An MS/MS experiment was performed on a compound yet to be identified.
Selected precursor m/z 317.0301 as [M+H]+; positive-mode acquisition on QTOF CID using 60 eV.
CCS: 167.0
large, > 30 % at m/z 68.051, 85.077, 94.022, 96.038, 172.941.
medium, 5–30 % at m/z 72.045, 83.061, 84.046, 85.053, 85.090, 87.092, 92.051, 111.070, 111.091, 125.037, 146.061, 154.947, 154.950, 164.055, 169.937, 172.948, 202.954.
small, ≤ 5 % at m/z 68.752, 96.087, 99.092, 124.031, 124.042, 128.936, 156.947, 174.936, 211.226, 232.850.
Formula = C12H14BrFN2O2
Smiles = O=C(COc1ccc(Br)cc1F)N1CCNCC1
